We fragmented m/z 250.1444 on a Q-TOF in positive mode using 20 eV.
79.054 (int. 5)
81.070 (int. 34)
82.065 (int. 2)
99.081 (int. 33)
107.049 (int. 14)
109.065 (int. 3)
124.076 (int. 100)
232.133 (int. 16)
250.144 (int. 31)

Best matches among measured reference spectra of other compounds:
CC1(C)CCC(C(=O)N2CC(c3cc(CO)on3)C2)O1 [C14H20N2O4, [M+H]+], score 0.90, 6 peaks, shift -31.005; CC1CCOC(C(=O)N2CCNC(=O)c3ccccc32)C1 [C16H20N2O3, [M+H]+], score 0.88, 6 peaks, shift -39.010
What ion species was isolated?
[M+H-H2O]+
State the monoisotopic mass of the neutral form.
267.1471
Formula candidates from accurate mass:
C7H21N7O2S (-0.2 ppm), C11H22FNO5 (-1.9 ppm), C14H21NO4 (+2.4 ppm), C12H23F2NOS (+3.2 ppm), C12H18FN5O (-6.9 ppm); 12 CHNOPSFCl formulas within 10 ppm
Write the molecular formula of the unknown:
C14H21NO4
Annotated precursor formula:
C14H20NO3+
What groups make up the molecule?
carboxylic acid; amide
SMILES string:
CCC1CCC(C(=O)NC2CC2C2CC2C(=O)O)O1
